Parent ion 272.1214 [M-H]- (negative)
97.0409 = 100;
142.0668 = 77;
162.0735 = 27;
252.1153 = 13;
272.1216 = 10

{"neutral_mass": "273.1289", "formula": "C12H17F2N3O2", "rdbe": "5", "smiles": "Cc1noc(CCNC(=O)C2CCC(F)(F)CC2)n1", "instrument": "Bruker timsTOF Pro 2", "collision_energy": "20/40/60 eV combined", "ccs": "163.5"}
